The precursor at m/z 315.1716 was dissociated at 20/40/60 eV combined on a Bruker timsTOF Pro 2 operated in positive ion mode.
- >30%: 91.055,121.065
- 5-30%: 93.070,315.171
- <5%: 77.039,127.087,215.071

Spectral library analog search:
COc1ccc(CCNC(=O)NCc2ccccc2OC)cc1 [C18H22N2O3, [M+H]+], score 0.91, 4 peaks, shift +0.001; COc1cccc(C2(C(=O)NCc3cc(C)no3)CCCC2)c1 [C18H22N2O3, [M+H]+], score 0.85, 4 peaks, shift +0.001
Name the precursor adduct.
[M+H]+
Formula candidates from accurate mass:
C12H24F2N2O5 (-3.2 ppm), C18H22N2O3 (+4.1 ppm), C14H28ClFO4 (-5.4 ppm), C15H23F5O (-8.2 ppm); 36 CHNOPSFCl formulas within 10 ppm
Chemical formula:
C18H22N2O3
Major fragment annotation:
121.065 C8H9O+; 93.070 C7H9+; 91.055 C7H7+
Candidate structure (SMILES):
COc1ccccc1CNC1CCN(C(=O)c2ccco2)CC1
